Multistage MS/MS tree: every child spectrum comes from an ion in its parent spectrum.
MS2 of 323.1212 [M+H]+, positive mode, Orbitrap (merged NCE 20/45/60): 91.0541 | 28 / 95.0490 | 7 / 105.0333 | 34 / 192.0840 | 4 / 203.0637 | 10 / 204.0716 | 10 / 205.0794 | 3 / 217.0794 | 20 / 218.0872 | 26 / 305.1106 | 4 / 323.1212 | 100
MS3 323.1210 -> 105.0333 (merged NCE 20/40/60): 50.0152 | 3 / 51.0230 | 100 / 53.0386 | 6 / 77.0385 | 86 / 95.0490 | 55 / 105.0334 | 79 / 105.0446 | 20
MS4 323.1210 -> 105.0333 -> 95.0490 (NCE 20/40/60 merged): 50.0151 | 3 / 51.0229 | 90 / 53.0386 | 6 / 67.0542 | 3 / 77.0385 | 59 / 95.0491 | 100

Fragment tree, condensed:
C19H19N2OS+ -(C12H14N2S)-> C7H5O+
What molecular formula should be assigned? C19H18N2OS. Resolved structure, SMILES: Cc1nc(SCC(=O)c2ccccc2)c(C#N)c2c1CCCC2.
